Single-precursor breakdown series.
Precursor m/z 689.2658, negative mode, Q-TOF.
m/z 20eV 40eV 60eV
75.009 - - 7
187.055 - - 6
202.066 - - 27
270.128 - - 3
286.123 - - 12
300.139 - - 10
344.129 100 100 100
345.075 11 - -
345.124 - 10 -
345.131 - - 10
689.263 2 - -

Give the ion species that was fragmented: [2M-H]-. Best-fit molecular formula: C14H23N3O5S. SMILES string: CCn1nc(C)c(S(=O)(=O)N2CCC(OCC(=O)O)CC2)c1C.
